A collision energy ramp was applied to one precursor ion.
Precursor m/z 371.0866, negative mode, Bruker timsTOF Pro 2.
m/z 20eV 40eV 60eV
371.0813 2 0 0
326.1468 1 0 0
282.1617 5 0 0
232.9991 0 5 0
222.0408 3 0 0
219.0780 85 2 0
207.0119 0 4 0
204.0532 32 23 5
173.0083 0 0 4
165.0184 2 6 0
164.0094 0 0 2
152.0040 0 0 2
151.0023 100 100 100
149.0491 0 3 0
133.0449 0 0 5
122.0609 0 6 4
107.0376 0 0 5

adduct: [M-H]-
fragments: 219.0780 C11H11N2O3-; 151.0023 C8H4FS-
formula: C19H17FN2O3S
name: 2-[1-(4-fluoro-1-benzothiophen-2-yl)-N-methylformamido]-N-(3-methoxyphenyl)acetamide
smiles: COc1cccc(NC(=O)CN(C)C(=O)c2cc3c(F)cccc3s2)c1
